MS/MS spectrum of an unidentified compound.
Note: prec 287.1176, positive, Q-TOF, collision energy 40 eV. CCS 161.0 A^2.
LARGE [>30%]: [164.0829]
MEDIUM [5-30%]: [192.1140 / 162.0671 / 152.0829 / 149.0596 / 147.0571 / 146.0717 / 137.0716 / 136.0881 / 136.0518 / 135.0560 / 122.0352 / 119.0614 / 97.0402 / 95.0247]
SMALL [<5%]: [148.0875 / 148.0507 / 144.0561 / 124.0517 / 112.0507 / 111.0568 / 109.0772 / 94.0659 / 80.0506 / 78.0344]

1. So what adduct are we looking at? [M+H]+
2. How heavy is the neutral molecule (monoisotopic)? 286.1100
3. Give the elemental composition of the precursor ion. C11H19N4O3S+
4. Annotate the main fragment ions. 192.1140 C10H14N3O+, 164.0829 C8H10N3O+, 147.0571 C5H11N2OS+, 136.0518 C6H6N3O+, 135.0560 C7H7N2O+
5. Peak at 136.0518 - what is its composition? C6H6N3O+
6. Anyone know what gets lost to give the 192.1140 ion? CH5NO2S
7. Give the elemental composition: C11H18N4O3S
8. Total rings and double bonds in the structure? 5
9. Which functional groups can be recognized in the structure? aniline nitrogen, sulfonamide, pyrrolidine
10. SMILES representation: CCOc1nccnc1N1CCC(S(=O)(=O)NC)C1
